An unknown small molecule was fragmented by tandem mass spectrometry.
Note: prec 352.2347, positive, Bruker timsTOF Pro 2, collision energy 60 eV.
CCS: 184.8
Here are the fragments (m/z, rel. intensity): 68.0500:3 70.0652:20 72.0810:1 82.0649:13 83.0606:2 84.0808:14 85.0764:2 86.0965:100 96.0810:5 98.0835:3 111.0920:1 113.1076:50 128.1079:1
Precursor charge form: [M+H]+. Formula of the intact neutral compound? C17H29N5O3. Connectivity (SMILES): CC(=O)NC(CC(C)C)C(=O)N1CCCN(Cc2noc(C)n2)CC1.
